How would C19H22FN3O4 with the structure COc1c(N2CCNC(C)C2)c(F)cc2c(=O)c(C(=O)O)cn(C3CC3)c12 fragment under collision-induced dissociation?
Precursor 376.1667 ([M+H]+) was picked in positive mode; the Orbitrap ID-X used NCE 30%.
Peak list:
moz=233.0834, relInt=11 / moz=234.0797, relInt=12 / moz=245.0717, relInt=14 / moz=245.1076, relInt=10 / moz=259.0870, relInt=12 / moz=260.0947, relInt=18 / moz=261.1027, relInt=55 / moz=274.1107, relInt=48 / moz=275.1185, relInt=15 / moz=289.1341, relInt=100 / moz=332.1764, relInt=96 / moz=376.1661, relInt=43
